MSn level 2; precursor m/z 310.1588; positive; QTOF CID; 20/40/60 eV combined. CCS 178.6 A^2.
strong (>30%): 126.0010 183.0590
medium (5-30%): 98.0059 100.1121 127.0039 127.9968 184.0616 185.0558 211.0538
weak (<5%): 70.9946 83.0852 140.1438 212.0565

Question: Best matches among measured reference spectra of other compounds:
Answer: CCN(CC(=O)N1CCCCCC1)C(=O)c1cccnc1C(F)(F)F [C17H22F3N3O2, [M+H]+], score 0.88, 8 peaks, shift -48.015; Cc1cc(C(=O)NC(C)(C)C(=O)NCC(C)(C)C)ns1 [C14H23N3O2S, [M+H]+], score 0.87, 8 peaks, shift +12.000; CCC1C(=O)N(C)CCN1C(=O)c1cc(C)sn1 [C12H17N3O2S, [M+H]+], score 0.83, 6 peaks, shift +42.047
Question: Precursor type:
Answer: [M+H]+
Question: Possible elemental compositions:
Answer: C8H23N9S2 (-0.8 ppm), C15H23N3O2S (+1.4 ppm), C8H20FN9OS (+6.4 ppm), C13H22F3N3S (+9.3 ppm); 26 CHNOPSFCl formulas within 10 ppm
Question: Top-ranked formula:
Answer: C15H23N3O2S
Question: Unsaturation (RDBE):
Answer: 6
Question: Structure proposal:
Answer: Cc1cc(C(=O)NC(C)(C)C(=O)NCC2CCCC2)ns1
Question: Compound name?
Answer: N-(cyclopentylmethyl)-2-methyl-2-[(5-methyl-1,2-thiazol-3-yl)formamido]propanamide
